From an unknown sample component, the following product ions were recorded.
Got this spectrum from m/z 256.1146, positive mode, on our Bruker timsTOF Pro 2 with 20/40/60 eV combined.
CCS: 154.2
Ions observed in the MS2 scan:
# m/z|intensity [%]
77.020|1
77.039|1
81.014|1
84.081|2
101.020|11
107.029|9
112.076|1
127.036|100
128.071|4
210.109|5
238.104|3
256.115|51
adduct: [M+H]+
neutral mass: 255.1071
precursor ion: C13H16F2NO2+
fragments: 210.109 C12H14F2N+; 128.071 C6H10NO2+; 127.036 C7H5F2+; 107.029 C7H4F+
neutral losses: CH2O2 (formic acid (or H2O + CO)) to 210.109
formula: C13H15F2NO2
rdbe: 6
groups: carboxylic acid; tertiary amine; benzene ring; piperidine; aryl fluoride
smiles: O=C(O)C1CCCN(Cc2cc(F)ccc2F)C1
